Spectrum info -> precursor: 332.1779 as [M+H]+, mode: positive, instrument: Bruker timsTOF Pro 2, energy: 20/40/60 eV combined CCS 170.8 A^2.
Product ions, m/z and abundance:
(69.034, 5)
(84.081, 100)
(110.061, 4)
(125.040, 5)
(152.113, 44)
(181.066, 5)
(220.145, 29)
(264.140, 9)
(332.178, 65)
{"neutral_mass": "331.1696", "precursor_ion": "C18H23FN3O2+", "fragments": "264.140 C15H19FNO2+; 220.145 C12H18N3O+; 181.066 C10H10FO2+; 125.040 C7H6FO+; 110.061 C6H8NO+; 84.081 C5H10N+; 69.034 C4H5O+", "diagnostic_ions": "84.081 = tetrahydropyridinium (piperidine type)", "formula": "C18H22FN3O2", "rdbe": "9", "groups": "amide; benzene ring; piperidine; pyrazole; aryl fluoride", "smiles": "O=C(CCCOc1ccc(F)cc1)N1CCCC(n2cccn2)C1", "name": "4-(4-fluorophenoxy)-1-[3-(1H-pyrazol-1-yl)piperidin-1-yl]butan-1-one"}
